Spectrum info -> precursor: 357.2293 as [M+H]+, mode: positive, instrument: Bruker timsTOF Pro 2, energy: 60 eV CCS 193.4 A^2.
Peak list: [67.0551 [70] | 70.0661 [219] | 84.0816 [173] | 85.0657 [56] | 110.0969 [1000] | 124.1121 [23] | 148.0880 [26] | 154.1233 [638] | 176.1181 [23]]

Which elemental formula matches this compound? C20H28N4O2
Proposed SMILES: CCn1c(NC(=O)C2CCCN2C2CCOCC2)nc2cc(C)ccc21
Compound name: N-(1-ethyl-5-methyl-1H-1,3-benzodiazol-2-yl)-1-(oxan-4-yl)pyrrolidine-2-carboxamide
